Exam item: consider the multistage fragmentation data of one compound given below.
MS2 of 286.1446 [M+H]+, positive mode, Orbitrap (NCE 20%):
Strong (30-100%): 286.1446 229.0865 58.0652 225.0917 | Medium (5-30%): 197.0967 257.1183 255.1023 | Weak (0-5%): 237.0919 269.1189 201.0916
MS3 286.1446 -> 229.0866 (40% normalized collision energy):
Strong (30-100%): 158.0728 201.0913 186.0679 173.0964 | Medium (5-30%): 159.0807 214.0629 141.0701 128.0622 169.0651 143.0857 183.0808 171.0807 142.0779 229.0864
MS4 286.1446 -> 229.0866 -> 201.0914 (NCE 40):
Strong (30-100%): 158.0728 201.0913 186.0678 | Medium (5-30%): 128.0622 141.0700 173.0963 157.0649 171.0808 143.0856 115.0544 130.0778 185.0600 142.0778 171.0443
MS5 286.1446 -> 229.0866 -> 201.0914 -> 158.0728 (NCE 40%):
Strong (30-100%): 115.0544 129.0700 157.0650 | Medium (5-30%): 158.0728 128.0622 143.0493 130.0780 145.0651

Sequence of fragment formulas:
C17H20NO3+ -(C3H7N)-> C14H13O3+ -(CO)-> C13H13O2+ -(C2H3O)-> C11H10O+
FORMULA: C17H19NO3
CLASS: Galanthamine-type amaryllidaceae alkaloids
NP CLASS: Alkaloids > Tyrosine alkaloids > Amarylidaceae alkaloids
SMILES: COc1ccc2c3c1OC1CC(=O)C=CC31CCN(C)C2
NAME: Galanthaminone
MAIN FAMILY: Amaryllidaceae
